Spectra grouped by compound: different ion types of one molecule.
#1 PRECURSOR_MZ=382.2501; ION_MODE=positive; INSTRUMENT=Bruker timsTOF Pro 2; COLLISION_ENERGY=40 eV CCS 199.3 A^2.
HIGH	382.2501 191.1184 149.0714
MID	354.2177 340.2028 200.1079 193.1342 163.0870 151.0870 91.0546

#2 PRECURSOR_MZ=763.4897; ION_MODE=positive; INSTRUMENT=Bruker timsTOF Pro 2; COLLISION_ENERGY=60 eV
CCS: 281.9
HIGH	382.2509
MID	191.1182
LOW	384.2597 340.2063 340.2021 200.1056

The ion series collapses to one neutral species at 381.2428 from 382.2501 as [M+H]+, 381.2412 from 763.4897 as [2M+H]+.
Formula	C23H31N3O2
Fragments	from the [2M+H]+ precursor, 382.2509 C23H32N3O2+, 191.1182 C11H15N2O+
Smiles	CCCN(CC)c1ccc(C(=O)N2CCCC(CO)(c3ccccc3)C2)cn1
